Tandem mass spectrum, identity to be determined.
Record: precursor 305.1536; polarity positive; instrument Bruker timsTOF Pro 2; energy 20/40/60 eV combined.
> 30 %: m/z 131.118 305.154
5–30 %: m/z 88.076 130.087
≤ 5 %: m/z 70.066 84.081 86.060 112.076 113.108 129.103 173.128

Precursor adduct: [M+H]+. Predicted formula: C13H24N2O4S. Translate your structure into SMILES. O=C(CS(=O)(=O)C1CCCC1)N1CCN(CCO)CC1.
